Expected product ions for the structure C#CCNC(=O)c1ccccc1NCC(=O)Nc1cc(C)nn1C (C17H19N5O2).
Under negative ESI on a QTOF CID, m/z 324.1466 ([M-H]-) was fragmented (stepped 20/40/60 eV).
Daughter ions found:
mid-size peaks (5 to 30%): 132.0457 [C8H6NO-]	145.0406 [C8H5N2O-]	158.0488	171.0567 [C10H7N2O-]	175.0505 [C9H7N2O2-]	185.0718 [C11H9N2O-]. big peaks (over 30%): 95.0496	110.0729 [C5H8N3-]	173.0722 [C10H9N2O-]	187.0885 [C11H11N2O-]	213.0671 [C12H9N2O2-]	324.1472 [C17H18N5O2-].
